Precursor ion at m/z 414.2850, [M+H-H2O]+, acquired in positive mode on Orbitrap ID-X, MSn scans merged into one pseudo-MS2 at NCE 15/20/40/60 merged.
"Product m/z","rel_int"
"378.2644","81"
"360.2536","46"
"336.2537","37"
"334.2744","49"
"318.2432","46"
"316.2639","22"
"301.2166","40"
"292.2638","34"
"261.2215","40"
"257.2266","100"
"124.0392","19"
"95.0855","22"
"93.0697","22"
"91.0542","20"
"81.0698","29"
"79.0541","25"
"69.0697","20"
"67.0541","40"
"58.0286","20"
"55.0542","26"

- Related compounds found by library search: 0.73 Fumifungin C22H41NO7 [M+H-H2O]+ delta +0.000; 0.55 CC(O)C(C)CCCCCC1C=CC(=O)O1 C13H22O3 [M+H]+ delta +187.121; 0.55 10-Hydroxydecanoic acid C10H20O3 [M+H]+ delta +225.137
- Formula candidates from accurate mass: C22H41NO7 (0.0 ppm), C18H37F4N5O2 (-0.1 ppm), C23H37N5O3 (-3.1 ppm); 16 CHNOPSFCl formulas within 5 ppm
- What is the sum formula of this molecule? C22H41NO7
- Can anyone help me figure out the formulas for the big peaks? 378.2644 C22H36NO4+, 360.2536 C22H34NO3+, 336.2537 C20H34NO3+, 334.2744 C21H36NO2+, 261.2215 C18H29O+, 81.0698 C6H9+, 67.0541 C5H7+, 55.0542 C4H7+
- Sum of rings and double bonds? 3
- What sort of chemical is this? Lipids and lipid-like molecules > Sphingolipids > Ceramides
- Biosynthetic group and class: Fatty acids; Sphingolipids
- Can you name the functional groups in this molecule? carboxylic acid, amide, alcohol
- Can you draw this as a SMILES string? CCCCCCC(O)CCCCCCC=CC(O)C(O)C(O)C(NC(C)=O)C(=O)O
- Structure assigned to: Sphingofungin D
- Reported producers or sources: Aspergillus fumigatus
